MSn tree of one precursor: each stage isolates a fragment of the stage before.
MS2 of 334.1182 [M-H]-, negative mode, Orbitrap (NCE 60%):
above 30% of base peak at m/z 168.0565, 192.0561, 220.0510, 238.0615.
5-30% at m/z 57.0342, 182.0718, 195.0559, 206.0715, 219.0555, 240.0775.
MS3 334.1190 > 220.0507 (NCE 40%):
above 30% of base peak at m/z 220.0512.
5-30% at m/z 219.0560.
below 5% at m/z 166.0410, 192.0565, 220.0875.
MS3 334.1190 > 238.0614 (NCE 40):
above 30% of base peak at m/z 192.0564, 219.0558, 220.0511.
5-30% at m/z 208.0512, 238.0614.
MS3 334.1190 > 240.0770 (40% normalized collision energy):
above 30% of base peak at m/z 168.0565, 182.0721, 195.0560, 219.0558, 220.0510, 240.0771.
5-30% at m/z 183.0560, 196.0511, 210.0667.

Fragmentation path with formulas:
C19H16N3O3- -(C6H10O2)-> C13H6N3O-
C19H16N3O3- -(C6H8O)-> C13H8N3O2-
C19H16N3O3- -(C6H6O)-> C13H10N3O2-
Question: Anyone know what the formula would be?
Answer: C19H17N3O3
Question: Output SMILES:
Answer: Cc1ccc(CNc2ncnc3ccc(-c4ccc(CO)o4)cc23)o1
